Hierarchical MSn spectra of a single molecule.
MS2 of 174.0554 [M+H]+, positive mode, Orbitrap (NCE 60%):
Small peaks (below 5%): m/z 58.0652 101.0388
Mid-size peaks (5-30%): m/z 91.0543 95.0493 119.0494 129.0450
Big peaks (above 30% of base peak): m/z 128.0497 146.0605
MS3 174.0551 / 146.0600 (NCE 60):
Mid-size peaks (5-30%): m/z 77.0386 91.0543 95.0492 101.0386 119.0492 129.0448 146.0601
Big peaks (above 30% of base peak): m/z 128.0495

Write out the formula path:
C10H8NO2+, minus CO gives C9H8NO+
Formula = C10H7NO2
Class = Organoheterocyclic compounds > Quinolines and derivatives > Quinoline carboxylic acids
Smiles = O=C(O)c1ccc2ccccc2n1
Name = Quinoline-2-carboxylic acid
